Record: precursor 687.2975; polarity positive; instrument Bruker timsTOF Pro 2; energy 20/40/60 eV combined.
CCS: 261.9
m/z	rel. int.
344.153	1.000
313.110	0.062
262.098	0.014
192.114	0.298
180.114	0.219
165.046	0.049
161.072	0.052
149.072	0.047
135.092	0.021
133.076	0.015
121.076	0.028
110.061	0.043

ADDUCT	[2M+H]+
FORMULA	C17H18FN5O2
PRECURSOR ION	C34H37F2N10O4+
FRAGMENTS	313.110 C16H14FN4O2+; 165.046 C8H6FN2O+; 110.061 C6H8NO+
RDBE	11
SMILES	CN1C(=O)CC(CNc2nc3cc(F)ccc3o2)C1c1cnn(C)c1
